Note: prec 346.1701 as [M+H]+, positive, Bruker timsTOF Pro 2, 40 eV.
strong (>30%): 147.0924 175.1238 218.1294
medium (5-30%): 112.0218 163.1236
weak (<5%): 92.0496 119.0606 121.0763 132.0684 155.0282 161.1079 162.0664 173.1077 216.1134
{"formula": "C17H23N5OS", "name": "1-{[2-(piperidin-1-yl)pyridin-3-yl]methyl}-3-[1-(1,3-thiazol-2-yl)ethyl]urea", "smiles": "N(Cc1cccnc1N1CCCCC1)C(=O)NC(C)c1nccs1"}
